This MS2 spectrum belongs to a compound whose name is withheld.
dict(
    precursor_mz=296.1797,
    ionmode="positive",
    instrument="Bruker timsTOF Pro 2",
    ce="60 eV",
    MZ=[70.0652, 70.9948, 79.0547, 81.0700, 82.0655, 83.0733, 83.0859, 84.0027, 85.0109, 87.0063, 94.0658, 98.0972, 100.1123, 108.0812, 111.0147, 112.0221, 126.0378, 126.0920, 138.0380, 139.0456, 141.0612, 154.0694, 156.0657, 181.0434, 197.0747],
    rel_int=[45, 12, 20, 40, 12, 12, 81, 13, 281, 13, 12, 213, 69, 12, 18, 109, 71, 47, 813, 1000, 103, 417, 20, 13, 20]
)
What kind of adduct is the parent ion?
[M+H]+
Peak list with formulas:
154.0694 C8H12NS+, 139.0456 C7H9NS+, 138.0380 C7H8NS+, 112.0221 C5H6NS+, 98.0972 C6H12N+
Formula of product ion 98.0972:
C6H12N+
What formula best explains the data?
C15H25N3OS
Ring/double-bond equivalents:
5
Compound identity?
2-methyl-N-{2-[2-(propan-2-yl)-1,3-thiazol-4-yl]ethyl}piperidine-1-carboxamide
Identify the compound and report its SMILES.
CC(C)c1nc(CCNC(=O)N2CCCCC2C)cs1
